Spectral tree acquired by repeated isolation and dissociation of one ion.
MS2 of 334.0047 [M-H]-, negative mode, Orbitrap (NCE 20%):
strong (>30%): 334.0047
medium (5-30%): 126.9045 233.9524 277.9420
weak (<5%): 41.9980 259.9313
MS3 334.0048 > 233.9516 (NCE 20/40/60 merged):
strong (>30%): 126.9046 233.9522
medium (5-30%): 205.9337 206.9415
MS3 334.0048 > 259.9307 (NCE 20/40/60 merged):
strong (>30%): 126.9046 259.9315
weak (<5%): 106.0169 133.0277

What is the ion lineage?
C10H13IN3O2- -(C5H8O2)-> C5H5IN3-
C10H13IN3O2- -(C4H10O)-> C6H3IN3O-
FORMULA	C10H14IN3O2
SMILES	CC(C)(C)OC(=O)N1Cc2[nH]nc(I)c2C1
